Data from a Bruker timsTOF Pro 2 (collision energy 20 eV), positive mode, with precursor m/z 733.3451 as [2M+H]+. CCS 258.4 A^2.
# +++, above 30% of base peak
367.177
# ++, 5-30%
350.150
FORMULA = C20H22N4O3
SMILES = COc1ccc2[nH]cc(C3CCN(C(=O)c4cc(C(N)=O)c[nH]4)CC3)c2c1
